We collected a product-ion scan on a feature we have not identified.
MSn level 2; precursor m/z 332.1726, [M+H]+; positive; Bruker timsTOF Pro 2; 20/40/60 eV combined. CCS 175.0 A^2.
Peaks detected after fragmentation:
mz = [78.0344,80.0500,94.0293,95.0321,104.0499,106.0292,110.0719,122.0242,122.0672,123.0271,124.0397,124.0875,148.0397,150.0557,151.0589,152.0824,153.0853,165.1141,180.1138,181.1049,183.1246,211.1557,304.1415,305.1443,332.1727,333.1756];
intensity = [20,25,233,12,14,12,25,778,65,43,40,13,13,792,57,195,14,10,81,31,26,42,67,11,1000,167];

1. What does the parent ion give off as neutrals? C2H4 (ethylene) to 304.1415
2. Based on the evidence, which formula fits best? C16H21N5O3
3. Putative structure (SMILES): CCOc1ncccc1C(=O)N(C)CC1OCCC1c1ncn[nH]1
